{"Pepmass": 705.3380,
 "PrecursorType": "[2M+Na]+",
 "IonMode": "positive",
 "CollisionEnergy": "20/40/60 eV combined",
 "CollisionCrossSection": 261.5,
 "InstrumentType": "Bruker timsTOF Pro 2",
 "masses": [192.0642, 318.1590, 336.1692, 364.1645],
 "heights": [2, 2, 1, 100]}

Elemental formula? C19H23N3O3. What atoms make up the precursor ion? C38H46N6NaO6+. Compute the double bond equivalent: 10. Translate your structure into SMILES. O=C(CN1CCCCC(O)C1=O)NCCc1cccc2cccnc12.
